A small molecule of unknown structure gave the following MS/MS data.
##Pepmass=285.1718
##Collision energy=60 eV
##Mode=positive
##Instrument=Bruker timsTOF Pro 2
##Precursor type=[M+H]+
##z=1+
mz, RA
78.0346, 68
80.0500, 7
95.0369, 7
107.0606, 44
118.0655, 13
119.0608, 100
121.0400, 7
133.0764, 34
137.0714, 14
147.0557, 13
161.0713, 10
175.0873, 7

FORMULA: C16H20N4O
GROUPS: methoxy, aniline nitrogen, pyridine, pyrrolidine
SMILES: COc1cccnc1N1CCC(CNc2ccccn2)C1
